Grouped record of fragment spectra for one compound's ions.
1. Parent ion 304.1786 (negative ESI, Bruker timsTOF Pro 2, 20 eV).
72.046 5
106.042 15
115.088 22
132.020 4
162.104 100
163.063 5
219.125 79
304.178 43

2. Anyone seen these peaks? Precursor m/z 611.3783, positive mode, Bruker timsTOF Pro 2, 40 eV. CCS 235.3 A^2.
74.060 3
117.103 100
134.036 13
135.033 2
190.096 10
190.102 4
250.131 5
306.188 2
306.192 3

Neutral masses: 305.1859 from 304.1786 as [M-H]-, 305.1855 from 611.3783 as [2M+H]+.
- Which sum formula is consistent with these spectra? C15H23N5O2
- Write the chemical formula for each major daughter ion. from the [M-H]- precursor, 219.125 C11H15N4O-; 163.063 C7H7N4O-; 162.104 C9H12N3-; 115.088 C5H11N2O-; 106.042 C5H4N3-
- Annotation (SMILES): CNC(=O)CCN(C)C(=O)Nc1cc(C#N)cn1C(C)(C)C
